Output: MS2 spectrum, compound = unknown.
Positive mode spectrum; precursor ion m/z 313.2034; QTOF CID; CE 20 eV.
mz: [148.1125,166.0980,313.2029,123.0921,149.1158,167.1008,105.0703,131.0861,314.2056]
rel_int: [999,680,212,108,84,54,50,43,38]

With [M+H]+ as the ion type, we get M = 313.2034 - 1.0073 = 312.1961.
Mass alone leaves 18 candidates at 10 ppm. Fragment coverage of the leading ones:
C15H25FN4O2 -0.1 ppm, 91%
C18H24N4O +3.6 ppm, 91%
C15H28N4OS -7.2 ppm, 91%
Equal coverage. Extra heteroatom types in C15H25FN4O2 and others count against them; C18H24N4O stands (+3.6 ppm, RDBE 9).
Reading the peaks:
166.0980 C8H12N3O+, loss of C10H13N
148.1125 C10H14N+, loss of C8H11N3O
131.0861 C10H11+, loss of C8H14N4O
123.0921 C7H11N2+, loss of C11H14N2O
105.0703 C8H9+, loss of C10H16N4O
This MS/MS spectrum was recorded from Cc1cc(CC(C)NC(=O)N2CCCc3ccccc3C2)n[nH]1, which has the formula C18H24N4O.
Stereochemistry: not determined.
